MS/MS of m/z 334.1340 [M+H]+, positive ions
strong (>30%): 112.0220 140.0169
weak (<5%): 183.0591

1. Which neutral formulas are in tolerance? C15H19N5O2S (+2.3 ppm), C20H16FN3O (-3.1 ppm), C14H21ClFN3O3 (+3.5 ppm); 58 CHNOPSFCl formulas within 10 ppm
2. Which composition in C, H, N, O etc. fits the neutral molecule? C15H19N5O2S
3. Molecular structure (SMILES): CCc1ncc(C(=O)N2CCN(c3nccc(OC)n3)CC2)s1
4. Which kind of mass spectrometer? Bruker timsTOF Pro 2
5. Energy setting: 40 eV
6. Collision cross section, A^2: 173.2
